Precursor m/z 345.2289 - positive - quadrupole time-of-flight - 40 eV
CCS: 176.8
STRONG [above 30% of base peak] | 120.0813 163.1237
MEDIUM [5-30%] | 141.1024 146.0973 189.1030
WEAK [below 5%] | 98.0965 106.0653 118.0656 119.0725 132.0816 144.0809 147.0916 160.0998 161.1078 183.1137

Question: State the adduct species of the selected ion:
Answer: [M+H]+
Question: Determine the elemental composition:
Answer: C19H28N4O2
Question: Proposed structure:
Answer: CC(=O)N1CCC(CNC(=O)N2CCN(c3ccccc3)CC2)CC1
